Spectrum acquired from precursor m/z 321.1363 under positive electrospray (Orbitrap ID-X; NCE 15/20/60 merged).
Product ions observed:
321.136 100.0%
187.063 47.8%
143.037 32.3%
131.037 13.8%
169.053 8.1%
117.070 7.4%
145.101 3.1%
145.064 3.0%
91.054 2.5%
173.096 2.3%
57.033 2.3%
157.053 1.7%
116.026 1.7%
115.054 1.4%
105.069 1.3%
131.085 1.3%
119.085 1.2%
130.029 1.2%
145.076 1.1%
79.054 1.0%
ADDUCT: [M+H]+
FORMULA: C17H21ClN2O2
GROUPS: alcohol, benzene ring, pyrazole, aryl chloride
SMILES: Cc1nn(CC(O)COc2ccc3c(c2)CCC3)c(C)c1Cl
